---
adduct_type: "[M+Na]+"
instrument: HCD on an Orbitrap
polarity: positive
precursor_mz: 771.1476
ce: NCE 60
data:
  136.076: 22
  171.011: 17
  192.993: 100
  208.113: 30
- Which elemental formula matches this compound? C37H36N2O9S3
- Which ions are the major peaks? 192.993 C7H6NaO3S+; 171.011 C7H7O3S+
- Into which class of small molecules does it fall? Benzene and substituted derivatives / Phenylmethylamines
- Identity: Brillant blue
- Which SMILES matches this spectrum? CCN(Cc1cccc(S(=O)(=O)[O-])c1)c1ccc(C(=C2C=CC(=[N+](CC)Cc3cccc(S(=O)(=O)O)c3)C=C2)c2ccccc2S(=O)(=O)O)cc1
